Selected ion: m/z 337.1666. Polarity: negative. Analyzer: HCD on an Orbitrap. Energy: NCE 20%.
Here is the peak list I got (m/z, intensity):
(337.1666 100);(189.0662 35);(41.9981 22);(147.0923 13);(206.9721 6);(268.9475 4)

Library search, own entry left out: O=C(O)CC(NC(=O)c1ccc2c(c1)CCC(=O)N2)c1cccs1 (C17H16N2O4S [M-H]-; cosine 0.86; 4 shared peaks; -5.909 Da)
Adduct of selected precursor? [M-H]-
Which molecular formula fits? C19H22N4O2
Peak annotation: 189.0662 C10H9N2O2-, 147.0923 C9H11N2-, 41.9981 CNO-
Suggested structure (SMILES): CCNC(=O)c1ccc(NC(=O)N2CCCC2c2cccnc2)cc1
